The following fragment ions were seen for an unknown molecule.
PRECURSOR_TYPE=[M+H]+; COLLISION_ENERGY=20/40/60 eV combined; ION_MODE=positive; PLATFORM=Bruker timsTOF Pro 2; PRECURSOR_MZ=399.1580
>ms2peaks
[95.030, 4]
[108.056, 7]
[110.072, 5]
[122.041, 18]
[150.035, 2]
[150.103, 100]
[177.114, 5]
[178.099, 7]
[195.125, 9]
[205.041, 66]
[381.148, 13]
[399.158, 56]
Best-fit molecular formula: C19H19FN6O3
Deduced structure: Cn1cc(N2CCCC(NC(=O)c3nn(-c4ccccc4F)cc3O)C2=O)cn1
